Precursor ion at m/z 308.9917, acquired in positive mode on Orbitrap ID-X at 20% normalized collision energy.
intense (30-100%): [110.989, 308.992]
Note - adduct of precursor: [M+H]+. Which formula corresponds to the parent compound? C13H9ClN2OS2. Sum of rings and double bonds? 10. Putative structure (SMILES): Clc1cc(C)c2nc(NC(=O)c3cccs3)sc2c1.
